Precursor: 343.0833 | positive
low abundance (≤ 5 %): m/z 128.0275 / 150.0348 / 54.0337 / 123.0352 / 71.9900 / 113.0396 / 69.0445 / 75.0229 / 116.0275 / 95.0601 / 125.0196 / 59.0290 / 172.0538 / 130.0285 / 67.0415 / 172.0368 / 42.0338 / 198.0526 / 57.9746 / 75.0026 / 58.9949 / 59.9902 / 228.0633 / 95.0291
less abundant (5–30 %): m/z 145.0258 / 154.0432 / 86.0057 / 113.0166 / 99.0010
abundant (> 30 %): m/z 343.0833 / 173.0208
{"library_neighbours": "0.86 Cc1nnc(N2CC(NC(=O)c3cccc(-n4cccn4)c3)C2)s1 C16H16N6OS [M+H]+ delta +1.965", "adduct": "[M+H]+", "formula": "C14H13F3N4OS", "precursor_ion": "C14H14F3N4OS+", "fragments": "173.0208 C8H4F3O+; 154.0432 C6H8N3S+; 145.0258 C7H4F3+; 113.0166 C4H5N2S+; 99.0010 C3H3N2S+", "smiles": "Cc1nnc(N2CC(NC(=O)c3ccccc3C(F)(F)F)C2)s1", "instrument": "Orbitrap ID-X, MSn scans merged into one pseudo-MS2", "collision_energy": "merged NCE 15/20/40/45/60"}
